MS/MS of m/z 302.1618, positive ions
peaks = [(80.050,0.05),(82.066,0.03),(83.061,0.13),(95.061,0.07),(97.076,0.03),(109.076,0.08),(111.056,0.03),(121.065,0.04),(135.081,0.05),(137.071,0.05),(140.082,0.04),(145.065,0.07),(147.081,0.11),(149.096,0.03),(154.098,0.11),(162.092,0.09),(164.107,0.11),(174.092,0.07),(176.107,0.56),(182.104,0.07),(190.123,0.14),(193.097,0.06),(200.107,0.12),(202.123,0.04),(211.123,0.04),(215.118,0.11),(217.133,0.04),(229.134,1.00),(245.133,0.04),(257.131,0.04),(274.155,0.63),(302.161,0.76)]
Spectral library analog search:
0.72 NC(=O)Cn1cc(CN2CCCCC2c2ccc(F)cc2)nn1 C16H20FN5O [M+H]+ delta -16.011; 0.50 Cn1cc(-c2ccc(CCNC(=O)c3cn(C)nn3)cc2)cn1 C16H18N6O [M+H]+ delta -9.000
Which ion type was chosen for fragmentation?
[M+H]+
If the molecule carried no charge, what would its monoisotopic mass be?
301.1539
Assigned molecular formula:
C15H19N5O2
Report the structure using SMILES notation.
Cc1ccc2c(c1)CN(Cc1cn(CC(N)=O)nn1)CCO2
Instrument:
Bruker timsTOF Pro 2
Collision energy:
20 eV
Collision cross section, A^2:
172.1
